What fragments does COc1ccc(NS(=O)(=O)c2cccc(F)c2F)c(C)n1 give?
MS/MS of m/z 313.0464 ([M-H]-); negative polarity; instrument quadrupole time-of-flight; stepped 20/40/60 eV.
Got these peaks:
Ion m/z	Height
313.047	100
113.021	96
298.023	42
176.983	41
93.014	17
73.008	2
214.055	2
Ion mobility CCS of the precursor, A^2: 174.1
